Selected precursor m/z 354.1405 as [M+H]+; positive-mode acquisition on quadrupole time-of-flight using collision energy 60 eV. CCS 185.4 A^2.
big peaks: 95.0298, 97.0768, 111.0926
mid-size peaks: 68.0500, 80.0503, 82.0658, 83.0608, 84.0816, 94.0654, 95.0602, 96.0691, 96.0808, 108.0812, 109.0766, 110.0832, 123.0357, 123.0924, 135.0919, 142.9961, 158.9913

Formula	C15H20FN5O2S
Smiles	n1(C)cc(CN2CCC(NS(=O)(=O)c3ccc(F)cc3)CC2)nn1
